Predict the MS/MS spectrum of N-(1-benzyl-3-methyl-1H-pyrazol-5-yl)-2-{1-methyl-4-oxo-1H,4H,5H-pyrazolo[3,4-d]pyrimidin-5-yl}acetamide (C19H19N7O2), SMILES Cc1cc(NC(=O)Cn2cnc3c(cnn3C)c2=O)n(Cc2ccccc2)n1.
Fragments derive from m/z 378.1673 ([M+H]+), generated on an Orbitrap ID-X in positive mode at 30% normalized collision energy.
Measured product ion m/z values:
high (>30%):
91.054 [C7H7+]	181.072	188.118 [C11H14N3+]	191.056 [C8H7N4O2+]
mid (5-30%):
163.061 [C7H7N4O+]
